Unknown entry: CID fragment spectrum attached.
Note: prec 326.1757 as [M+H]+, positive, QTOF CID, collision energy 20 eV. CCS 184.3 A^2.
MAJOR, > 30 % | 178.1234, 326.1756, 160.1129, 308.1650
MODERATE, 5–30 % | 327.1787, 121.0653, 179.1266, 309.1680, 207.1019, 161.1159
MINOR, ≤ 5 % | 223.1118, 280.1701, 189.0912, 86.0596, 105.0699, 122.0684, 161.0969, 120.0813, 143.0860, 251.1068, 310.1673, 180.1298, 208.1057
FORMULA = C20H23NO3
SMILES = COc1cccc(CC(=O)N2CC(C)OC(c3ccccc3)C2)c1
